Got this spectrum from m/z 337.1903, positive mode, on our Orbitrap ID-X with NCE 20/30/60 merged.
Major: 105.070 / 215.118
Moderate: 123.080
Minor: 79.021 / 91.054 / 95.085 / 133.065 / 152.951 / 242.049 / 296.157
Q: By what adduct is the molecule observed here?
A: [M+H-H2O]+
Q: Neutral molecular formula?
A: C21H26N2O3
Q: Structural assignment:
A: Cc1ccc(Cn2cccc(NC(=O)CC3(O)CCCCC3)c2=O)cc1
